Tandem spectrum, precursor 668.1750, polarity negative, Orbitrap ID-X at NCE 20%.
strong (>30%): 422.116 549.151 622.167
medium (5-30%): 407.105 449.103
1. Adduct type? [M+HCOO]-
2. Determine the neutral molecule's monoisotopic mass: 623.1762
3. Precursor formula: C30H28F2N7O7S-
4. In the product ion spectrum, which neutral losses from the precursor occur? CH2O2 (formic acid from the adduct) to 622.167
5. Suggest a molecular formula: C29H27F2N7O5S
6. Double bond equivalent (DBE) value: 19
7. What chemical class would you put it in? N-phenylureas
8. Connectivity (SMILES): CONC(=O)Nc1ccc(-c2sc3c(c2CN(C)C)c(=O)n(-c2ccc(OC)nn2)c(=O)n3Cc2c(F)cccc2F)cc1
9. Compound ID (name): Relugolix
